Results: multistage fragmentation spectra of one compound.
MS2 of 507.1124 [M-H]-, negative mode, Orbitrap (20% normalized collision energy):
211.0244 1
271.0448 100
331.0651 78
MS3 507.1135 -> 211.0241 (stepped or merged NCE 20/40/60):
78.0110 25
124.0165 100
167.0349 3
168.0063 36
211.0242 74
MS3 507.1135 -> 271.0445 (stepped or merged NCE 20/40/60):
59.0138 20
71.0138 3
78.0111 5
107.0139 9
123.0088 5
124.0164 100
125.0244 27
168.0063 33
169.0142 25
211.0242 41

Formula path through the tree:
C23H23O13- -(C14H16O7)-> C9H7O6-
C23H23O13- -(C12H12O5)-> C11H11O8-
- Determine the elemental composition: C23H24O13
- Can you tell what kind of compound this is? Benzoic acids and derivatives
- Any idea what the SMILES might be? Oc1ccc(O)c2c1C(OC1OC(COC(=O)c3cc(O)c(O)c(O)c3)C(O)C(O)C1O)CCC2=O
